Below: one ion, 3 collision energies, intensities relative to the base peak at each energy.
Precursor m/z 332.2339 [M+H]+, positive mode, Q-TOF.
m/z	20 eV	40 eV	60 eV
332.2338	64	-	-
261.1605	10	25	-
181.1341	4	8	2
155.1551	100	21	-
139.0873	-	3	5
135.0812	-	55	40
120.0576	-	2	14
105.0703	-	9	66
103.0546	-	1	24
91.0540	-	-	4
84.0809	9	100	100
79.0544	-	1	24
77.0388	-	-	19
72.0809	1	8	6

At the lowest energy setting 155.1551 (C9H19N2+) is the base peak; at the highest, 84.0809 (C5H10N+) is.
Note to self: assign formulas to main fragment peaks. 261.1605 C15H21N2O2+; 155.1551 C9H19N2+; 135.0812 C9H11O+; 120.0576 C6H6N3+; 105.0703 C8H9+; 103.0546 C8H7+; 84.0809 C5H10N+; 79.0544 C6H7+
Identify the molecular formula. C19H29N3O2
Suggested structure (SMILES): COc1ccccc1CCNC(=O)N1CCCC1CN1CCCC1
